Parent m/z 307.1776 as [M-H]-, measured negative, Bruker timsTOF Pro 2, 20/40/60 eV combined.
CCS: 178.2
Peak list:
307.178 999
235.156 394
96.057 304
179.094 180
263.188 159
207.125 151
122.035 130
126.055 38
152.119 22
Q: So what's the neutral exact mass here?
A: 308.1848
Q: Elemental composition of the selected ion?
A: C15H23N4O3-
Q: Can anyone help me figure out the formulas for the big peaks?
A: 235.156 C12H19N4O-; 179.094 C8H11N4O-; 96.057 C4H6N3-
Q: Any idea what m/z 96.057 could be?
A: C4H6N3-
Q: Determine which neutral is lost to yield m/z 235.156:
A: C3H4O2
Q: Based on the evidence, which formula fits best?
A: C15H24N4O3
Q: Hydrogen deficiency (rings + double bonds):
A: 6
Q: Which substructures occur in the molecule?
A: carboxylic acid; amide; tertiary amine; pyrrolidine; pyrazole
Q: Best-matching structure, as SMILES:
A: Cc1cc(NC(=O)CN2CCCC2C(=O)O)n(C(C)(C)C)n1
Q: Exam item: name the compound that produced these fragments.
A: 1-{[(1-tert-butyl-3-methyl-1H-pyrazol-5-yl)carbamoyl]methyl}pyrrolidine-2-carboxylic acid
